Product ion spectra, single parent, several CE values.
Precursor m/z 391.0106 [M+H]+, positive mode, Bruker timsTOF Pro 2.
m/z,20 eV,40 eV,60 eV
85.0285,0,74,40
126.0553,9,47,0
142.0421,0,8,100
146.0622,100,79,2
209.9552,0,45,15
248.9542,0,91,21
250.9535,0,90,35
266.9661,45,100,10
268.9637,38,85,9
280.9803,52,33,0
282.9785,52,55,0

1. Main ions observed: 280.9803 C12H10BrO3+; 209.9552 C8H5BrNO+; 126.0553 C6H8NO2+; 85.0285 C4H5O2+
2. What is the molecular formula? C14H13BrF2N2O4
3. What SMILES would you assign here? COC(=O)C1=C(C)NC(=O)NC1c1cc(Br)ccc1OC(F)F
